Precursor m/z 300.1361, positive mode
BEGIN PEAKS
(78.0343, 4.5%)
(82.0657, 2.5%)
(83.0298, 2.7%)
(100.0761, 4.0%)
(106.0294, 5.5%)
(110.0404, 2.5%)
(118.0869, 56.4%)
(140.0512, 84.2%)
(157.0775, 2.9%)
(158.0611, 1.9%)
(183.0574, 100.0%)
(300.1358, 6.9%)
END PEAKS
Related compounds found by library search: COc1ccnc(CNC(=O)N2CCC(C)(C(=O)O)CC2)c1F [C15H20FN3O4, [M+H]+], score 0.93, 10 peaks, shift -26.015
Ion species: [M+H]+
Which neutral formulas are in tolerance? C13H24ClF2NS (+0.7 ppm), C13H18FN3O4 (+2.3 ppm), C16H17F4N (-3.0 ppm), C12H23ClFNO4 (-3.8 ppm), C10H18N7O2P (+9.6 ppm); 30 CHNOPSFCl formulas within 10 ppm
Elemental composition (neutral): C13H18FN3O4
Label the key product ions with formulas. 183.0574 C8H8FN2O2+, 140.0512 C7H7FNO+, 118.0869 C5H12NO2+, 100.0761 C5H10NO+, 78.0343 C5H4N+
Which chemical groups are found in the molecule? alcohol, methoxy, urea, pyridine, pyrrolidine, aryl fluoride
Structure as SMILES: n1ccc(OC)c(F)c1CNC(=O)N1CC(O)CC1CO
Which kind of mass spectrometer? Bruker timsTOF Pro 2
Collision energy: stepped 20/40/60 eV
Collision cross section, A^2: 165.8
